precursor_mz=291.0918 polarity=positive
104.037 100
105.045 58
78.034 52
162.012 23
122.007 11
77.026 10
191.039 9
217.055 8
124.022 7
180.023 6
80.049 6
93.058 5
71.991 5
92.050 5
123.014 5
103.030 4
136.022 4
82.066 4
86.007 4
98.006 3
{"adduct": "[M+H]+", "candidate_formulas": "C13H14N4O2S (+2.7 ppm), C10H12F6N2O (-3.0 ppm), C11H16FN2O4P (+4.7 ppm), C8H15ClN8S (+5.6 ppm), C6H14F3N6O2P (-7.8 ppm); 47 CHNOPSFCl formulas within 10 ppm", "formula": "C13H14N4O2S", "groups": "carboxylic acid; pyridine; piperidine", "smiles": "O=C(O)C1CCCN(c2nnc(-c3ccccn3)s2)C1", "instrument": "Bruker timsTOF Pro 2", "collision_energy": "60 eV", "ccs": "161.3"}
